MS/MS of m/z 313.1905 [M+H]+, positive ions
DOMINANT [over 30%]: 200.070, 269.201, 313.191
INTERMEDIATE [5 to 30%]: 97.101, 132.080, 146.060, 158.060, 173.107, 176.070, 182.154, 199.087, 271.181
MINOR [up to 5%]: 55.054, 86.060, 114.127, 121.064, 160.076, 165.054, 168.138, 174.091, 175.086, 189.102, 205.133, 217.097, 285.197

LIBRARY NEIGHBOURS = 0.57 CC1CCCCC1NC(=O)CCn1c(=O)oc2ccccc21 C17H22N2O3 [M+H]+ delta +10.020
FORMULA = C19H24N2O2
FRAGMENTS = 269.201 C18H25N2+, 200.070 C12H10NO2+, 158.060 C10H8NO+
SMILES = O=C(CCc1conc1-c1ccccc1)NCC1CCCCC1
NAME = N-(CYCLOHEXYLMETHYL)-3-(3-PHENYL-1,2-OXAZOL-4-YL)PROPANAMIDE
INSTRUMENT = Orbitrap ID-X
COLLISION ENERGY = 20% (normalized)
